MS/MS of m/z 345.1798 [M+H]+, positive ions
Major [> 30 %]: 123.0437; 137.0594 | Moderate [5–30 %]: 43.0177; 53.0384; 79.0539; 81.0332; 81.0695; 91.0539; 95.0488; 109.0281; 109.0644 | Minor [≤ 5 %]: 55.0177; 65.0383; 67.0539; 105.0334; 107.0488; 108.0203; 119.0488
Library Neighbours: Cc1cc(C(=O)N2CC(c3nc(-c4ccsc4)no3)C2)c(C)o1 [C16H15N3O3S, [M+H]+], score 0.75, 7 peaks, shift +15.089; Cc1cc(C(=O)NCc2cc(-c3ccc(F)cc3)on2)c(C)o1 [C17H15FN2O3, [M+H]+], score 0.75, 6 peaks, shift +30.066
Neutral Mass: 344.1736
Formula: C19H24N2O4
Smiles: CCCc1occc1C(=O)N1CCN(C(=O)c2cc(C)oc2C)CC1
Instrument: Orbitrap ID-X
Collision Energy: NCE 60%
